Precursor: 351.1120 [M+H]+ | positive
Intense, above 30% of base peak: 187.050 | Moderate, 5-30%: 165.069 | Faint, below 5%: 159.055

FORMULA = C15H18N4O4S
FRAGMENTS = 187.050 C10H7N2O2+; 165.069 C5H13N2O2S+
GROUPS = amide, sulfonamide, benzene ring, piperazine
SMILES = CS(=O)(=O)N1CCN(C(=O)Cn2c(=O)cnc3ccccc32)CC1
INSTRUMENT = Orbitrap ID-X
COLLISION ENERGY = NCE 15%
